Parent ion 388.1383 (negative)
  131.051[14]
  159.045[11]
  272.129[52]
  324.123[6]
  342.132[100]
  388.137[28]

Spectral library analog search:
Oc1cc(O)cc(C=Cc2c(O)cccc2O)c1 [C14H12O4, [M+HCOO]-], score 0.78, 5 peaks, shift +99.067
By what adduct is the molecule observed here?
[M+HCOO]-
Possible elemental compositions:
C13H30NO3PS2 (-1.1 ppm), C17H20F3NO3 (+1.7 ppm), C15H20ClF2N5 (+7.5 ppm); 54 CHNOPSFCl formulas within 10 ppm
Proposed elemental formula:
C17H20F3NO3
List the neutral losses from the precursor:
CH2O2 (formic acid from the adduct) to 342.132
Any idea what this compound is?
2-[4-(2,2,2-trifluoro-1-hydroxyethyl)piperidine-1-carbonyl]-2,3-dihydro-1H-inden-2-ol
Output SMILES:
O=C(N1CCC(C(O)C(F)(F)F)CC1)C1(O)Cc2ccccc2C1
Instrument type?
Bruker timsTOF Pro 2
CE:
20 eV
CCS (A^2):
182.8
